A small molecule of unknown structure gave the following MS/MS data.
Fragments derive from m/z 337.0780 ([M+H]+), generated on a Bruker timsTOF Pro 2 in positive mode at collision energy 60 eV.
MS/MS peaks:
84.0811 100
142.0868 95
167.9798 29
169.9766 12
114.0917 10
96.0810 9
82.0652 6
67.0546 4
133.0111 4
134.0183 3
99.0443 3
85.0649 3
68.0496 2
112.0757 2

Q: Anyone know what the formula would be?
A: C16H17ClN2O2S
Q: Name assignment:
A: 1-{[4-(3-chlorophenyl)-1,3-thiazol-2-yl]methyl}-3-methylpyrrolidine-3-carboxylic acid
Q: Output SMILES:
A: CC1(C(=O)O)CCN(Cc2nc(-c3cccc(Cl)c3)cs2)C1
